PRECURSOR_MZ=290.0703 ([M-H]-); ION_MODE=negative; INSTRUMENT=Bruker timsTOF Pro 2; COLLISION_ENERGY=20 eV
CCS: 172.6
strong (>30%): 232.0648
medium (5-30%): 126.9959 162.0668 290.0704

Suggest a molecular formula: C14H14ClN3O2. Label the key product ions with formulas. 232.0648 C12H11ClN3-, 162.0668 C8H8N3O-, 126.9959 C6H4ClO-. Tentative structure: O=C(COc1ccc(Cl)cc1)Nc1cc(C2CC2)n[nH]1.
